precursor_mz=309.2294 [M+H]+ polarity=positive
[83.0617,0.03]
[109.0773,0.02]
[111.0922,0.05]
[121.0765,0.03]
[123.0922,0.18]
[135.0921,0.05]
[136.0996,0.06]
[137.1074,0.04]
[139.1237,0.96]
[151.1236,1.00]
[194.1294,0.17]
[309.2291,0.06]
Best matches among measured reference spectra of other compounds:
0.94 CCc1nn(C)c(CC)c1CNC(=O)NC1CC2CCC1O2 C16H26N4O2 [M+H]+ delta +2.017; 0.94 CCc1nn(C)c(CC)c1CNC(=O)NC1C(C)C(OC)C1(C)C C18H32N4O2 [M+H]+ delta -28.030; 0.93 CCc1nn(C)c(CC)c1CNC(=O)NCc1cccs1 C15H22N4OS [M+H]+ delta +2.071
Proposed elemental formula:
C16H28N4O2
The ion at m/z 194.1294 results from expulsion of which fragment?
C6H13NO
Sum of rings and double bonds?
5
Annotation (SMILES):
CCc1nn(C)c(CC)c1CNC(=O)NCC1(C)CCCO1
Name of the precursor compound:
3-[(3,5-diethyl-1-methyl-1H-pyrazol-4-yl)methyl]-1-[(2-methyloxolan-2-yl)methyl]urea
Instrument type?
Bruker timsTOF Pro 2
CE:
20/40/60 eV combined
Collision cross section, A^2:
179.9
